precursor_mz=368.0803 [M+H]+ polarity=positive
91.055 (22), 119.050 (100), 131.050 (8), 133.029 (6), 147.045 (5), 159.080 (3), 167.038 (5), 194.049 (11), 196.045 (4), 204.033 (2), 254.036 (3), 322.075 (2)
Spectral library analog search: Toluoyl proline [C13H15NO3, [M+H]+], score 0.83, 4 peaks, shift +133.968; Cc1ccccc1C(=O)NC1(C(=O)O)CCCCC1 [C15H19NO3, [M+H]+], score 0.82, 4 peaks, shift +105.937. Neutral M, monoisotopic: 367.0724. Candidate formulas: C19H14ClN3O3 (+1.8 ppm), C17H10FN5O4 (+3.7 ppm), C13H12F2N7O2P (-7.6 ppm); 136 CHNOPSFCl formulas within 10 ppm. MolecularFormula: C19H14ClN3O3. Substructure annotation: lactone; amide; benzene ring; pyrazole; aryl chloride. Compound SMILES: O=C1OC(C(=O)Nc2cc(Cl)ccc2-n2cccn2)Cc2ccccc21. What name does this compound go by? N-[5-chloro-2-(1H-pyrazol-1-yl)phenyl]-1-oxo-3,4-dihydro-1H-2-benzopyran-3-carboxamide. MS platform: Bruker timsTOF Pro 2. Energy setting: 40 eV. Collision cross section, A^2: 180.2.
